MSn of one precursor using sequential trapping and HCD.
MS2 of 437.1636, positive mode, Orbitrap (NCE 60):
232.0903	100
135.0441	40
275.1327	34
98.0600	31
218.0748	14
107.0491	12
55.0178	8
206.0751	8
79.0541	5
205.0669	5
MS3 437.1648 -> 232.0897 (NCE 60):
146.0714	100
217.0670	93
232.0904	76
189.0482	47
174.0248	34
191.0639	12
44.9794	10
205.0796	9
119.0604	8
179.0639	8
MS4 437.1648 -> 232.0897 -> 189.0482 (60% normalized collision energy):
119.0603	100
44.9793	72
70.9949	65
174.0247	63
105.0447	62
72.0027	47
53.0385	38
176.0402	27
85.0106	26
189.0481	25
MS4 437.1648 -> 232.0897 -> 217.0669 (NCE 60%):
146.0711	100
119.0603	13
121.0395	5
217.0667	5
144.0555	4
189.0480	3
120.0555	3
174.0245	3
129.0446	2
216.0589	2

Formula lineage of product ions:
C23H25N4O3S+ -(C11H11NO3)-> C12H14N3S+ -(C2H5N)-> C10H9N2S+
C23H25N4O3S+ -(C11H11NO3)-> C12H14N3S+ -(CH3)-> C11H11N3S+
Q: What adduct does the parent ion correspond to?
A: [M+H]+
Q: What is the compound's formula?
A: C23H24N4O3S
Q: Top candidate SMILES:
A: CCc1csc(-c2ccc(N3CCN(C(=O)C4COc5ccccc5O4)CC3)nc2)n1
Q: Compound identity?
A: 1-(2,3-DIHYDRO-1,4-BENZODIOXINE-2-CARBONYL)-4-[5-(4-ETHYL-1,3-THIAZOL-2-YL)PYRIDIN-2-YL]PIPERAZINE
